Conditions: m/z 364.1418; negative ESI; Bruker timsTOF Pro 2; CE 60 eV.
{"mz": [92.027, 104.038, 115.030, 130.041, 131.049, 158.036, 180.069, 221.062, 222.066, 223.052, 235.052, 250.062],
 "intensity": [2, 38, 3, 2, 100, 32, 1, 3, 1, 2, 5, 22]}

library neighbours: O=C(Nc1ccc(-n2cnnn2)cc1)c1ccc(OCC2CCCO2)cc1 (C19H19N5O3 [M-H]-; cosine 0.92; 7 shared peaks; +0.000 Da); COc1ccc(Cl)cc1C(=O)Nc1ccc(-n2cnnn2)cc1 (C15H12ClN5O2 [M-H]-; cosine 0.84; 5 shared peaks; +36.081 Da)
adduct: [M-H]-
formula: C19H19N5O3
precursor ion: C19H18N5O3-
fragments: 131.049 C9H7O-
smiles: O=C(Nc1cccc(-n2cnnn2)c1)c1ccc(OCC2CCCO2)cc1
name: 4-[(oxolan-2-yl)methoxy]-N-[3-(1H-1,2,3,4-tetrazol-1-yl)phenyl]benzamide
